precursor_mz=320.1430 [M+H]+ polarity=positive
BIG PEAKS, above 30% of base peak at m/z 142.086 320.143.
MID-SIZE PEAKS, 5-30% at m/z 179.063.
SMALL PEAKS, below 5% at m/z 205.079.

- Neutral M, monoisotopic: 319.1354
- Assigned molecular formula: C16H21N3O2S
- Key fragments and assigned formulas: 179.063 C9H11N2S+, 142.086 C7H12NO2+
- Translate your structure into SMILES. c1(C)c(-c2cccs2)c(C)nn1CCNC(=O)C1CCOC1
- MS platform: Orbitrap ID-X
- Which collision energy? NCE 20
